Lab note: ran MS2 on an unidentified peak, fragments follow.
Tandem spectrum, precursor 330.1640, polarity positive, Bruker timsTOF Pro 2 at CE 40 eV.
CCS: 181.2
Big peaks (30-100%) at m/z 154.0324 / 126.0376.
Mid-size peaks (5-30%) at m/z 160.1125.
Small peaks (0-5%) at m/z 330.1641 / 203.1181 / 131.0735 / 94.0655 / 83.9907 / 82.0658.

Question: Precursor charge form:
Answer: [M+H]+
Question: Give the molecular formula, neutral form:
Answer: C18H23N3OS
Question: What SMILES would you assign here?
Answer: CCCc1ncc(C(=O)N2CCC(Cc3ccccn3)CC2)s1
